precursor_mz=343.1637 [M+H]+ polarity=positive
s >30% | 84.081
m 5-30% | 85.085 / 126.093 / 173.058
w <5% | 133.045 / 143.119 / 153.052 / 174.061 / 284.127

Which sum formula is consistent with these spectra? C17H21F3N2O2. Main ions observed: 173.058 C9H8F3+; 126.093 C7H12NO+; 84.081 C5H10N+. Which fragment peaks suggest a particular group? 84.081 = tetrahydropyridinium (piperidine type). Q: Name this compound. 2-(1-{3-[4-(trifluoromethyl)phenyl]propanoyl}piperidin-2-yl)acetamide. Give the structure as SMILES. NC(=O)CC1CCCCN1C(=O)CCc1ccc(C(F)(F)F)cc1. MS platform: Bruker timsTOF Pro 2. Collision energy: 40 eV. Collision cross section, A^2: 171.1.
